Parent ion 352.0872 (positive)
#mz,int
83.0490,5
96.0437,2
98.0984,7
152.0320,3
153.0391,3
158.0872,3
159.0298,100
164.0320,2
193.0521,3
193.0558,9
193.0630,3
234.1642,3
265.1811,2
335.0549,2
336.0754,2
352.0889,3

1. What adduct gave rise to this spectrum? [M+Na]+
2. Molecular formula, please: C17H13F2N3O2
3. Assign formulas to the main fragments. 159.0298 C7H6NNaO2+
4. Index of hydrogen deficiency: 12
5. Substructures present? amide, benzene ring, pyrazole, aryl fluoride
6. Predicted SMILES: NC(=O)c1ccccc1OCc1ccn(-c2ccc(F)cc2F)n1
7. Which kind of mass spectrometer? Bruker timsTOF Pro 2
8. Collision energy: 40 eV
9. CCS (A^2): 175.0
